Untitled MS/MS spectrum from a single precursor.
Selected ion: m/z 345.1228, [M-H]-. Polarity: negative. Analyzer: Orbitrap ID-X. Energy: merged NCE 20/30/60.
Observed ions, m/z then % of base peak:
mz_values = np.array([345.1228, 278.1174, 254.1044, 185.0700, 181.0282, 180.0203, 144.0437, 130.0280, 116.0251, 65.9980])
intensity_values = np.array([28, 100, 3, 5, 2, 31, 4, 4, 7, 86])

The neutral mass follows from [M-H]- as 345.1228 + 1.0073 = 346.1301 Da.
Mass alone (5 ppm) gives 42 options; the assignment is C16H19ClN6O, error -2.3 ppm, RDBE 10.
Identify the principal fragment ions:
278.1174 C13H17ClN5-, loss of C3HNO
185.0700 C9H7N5-, loss of C7H11ClNO
130.0280 C6H2N4-, loss of C10H16ClN2O
116.0251 C6H2N3-, loss of C10H16ClN3O
65.9980 C3NO-, loss of C13H18ClN5
Annotation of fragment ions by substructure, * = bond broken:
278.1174 *N1CCC(C)C(N(C)c2nc(Cl)nc3[nH]ccc23)C1
116.0251 *c1nc(*)c2cc[nH]c2n1
65.9980 *C(=O)CC#N
The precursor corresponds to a C16H19ClN6O species with structure [nH]1ccc2c(N(C)C3CN(C(=O)CC#N)CCC3C)nc(Cl)nc12.
